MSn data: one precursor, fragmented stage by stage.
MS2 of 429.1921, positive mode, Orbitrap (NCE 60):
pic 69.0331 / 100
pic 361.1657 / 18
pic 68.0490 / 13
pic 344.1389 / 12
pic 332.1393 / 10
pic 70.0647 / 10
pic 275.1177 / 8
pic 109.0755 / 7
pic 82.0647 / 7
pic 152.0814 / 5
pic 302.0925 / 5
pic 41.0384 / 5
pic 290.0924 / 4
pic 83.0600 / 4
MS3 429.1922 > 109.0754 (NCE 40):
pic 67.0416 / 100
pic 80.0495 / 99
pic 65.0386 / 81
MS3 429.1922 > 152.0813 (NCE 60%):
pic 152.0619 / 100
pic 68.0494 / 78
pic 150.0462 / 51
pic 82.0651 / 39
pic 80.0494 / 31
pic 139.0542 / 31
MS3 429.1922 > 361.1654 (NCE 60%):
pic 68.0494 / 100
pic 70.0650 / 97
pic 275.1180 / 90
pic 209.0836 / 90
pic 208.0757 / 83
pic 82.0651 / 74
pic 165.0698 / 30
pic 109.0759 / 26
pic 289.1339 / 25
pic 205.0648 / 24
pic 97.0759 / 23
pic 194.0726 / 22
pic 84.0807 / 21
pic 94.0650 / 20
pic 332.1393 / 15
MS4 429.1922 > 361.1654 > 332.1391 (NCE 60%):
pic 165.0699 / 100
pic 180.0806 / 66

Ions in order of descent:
C25H25N4O3+ -(C18H15NO2)-> C7H10N3O+
C25H25N4O3+ -(C4H4O)-> C21H21N4O2+ -(CH3N)-> C20H18N3O2+
- PRECURSOR_TYPE: [M+H]+
- Deduce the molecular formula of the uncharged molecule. C25H24N4O3
- 2D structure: O=C(C1CC1)N1CCC(Cc2n[nH]c(=O)n2-c2ccc(-c3ccc4occc4c3)cc2)C1
